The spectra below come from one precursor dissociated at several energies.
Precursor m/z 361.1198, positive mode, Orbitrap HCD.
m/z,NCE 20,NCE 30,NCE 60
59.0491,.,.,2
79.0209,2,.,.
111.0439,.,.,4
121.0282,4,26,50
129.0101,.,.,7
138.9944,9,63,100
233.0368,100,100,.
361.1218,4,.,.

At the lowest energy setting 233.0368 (C13H10ClO2+) is the base peak; at the highest, 138.9944 (C7H4ClO+) is.
Adduct	[M+H]+
Fragments	233.0368 C13H10ClO2+, 138.9944 C7H4ClO+, 121.0282 C7H5O2+
Formula	C20H21ClO4
Class	Benzenoids > Benzene and substituted derivatives > Benzophenones
Smiles	CC(C)OC(=O)C(C)(C)Oc1ccc(C(=O)c2ccc(Cl)cc2)cc1
Name	fenofibrate
